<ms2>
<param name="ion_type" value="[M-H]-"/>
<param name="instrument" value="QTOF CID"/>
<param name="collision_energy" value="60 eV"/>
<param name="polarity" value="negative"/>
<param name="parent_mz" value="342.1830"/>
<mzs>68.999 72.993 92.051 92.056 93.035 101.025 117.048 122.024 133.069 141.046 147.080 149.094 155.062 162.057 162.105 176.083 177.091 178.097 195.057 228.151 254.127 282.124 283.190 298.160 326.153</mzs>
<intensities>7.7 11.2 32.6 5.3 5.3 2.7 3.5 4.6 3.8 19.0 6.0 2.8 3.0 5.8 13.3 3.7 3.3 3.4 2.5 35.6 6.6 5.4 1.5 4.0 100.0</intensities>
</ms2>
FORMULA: C19H25N3O3
SMILES: Cc1c(C(C)(C)C)nn(-c2ccccc2)c1NC(=O)C1COCCO1
